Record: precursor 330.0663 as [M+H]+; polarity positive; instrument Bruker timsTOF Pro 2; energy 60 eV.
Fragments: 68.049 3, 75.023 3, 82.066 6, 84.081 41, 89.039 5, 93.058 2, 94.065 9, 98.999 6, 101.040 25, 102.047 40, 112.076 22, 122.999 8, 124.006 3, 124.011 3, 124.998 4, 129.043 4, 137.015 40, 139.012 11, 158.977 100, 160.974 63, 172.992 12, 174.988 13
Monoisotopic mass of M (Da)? 329.0585. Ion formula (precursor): C15H18Cl2NO3+. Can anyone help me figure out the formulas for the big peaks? 158.977 C7H5Cl2+, 102.047 C8H6+, 84.081 C5H10N+. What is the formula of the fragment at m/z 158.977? C7H5Cl2+. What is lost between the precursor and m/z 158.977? C8H13NO3. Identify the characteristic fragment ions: 84.081 = tetrahydropyridinium (piperidine type). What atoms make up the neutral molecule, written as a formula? C15H17Cl2NO3. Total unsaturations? 7. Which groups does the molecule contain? carboxylic acid; amide; benzene ring; piperidine; aryl chloride. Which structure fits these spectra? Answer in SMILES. O=C(O)C1CCN(C(=O)CCc2ccc(Cl)cc2Cl)CC1. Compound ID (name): 1-[3-(2,4-dichlorophenyl)propanoyl]piperidine-4-carboxylic acid.
